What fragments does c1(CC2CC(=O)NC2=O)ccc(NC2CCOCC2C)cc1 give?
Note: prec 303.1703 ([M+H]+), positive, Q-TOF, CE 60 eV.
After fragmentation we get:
106.066 999 C7H8N+
79.055 159 C6H7+
77.040 107 C6H5+
81.071 94 C6H9+
118.066 69 C8H8N+
119.073 60 C8H9N+
144.081 51 C10H10N+
91.055 33 C7H7+
90.047 29 C7H6+
130.066 26 C9H8N+
89.039 26 C7H5+
115.055 26 C9H7+
Collision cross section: 175.9
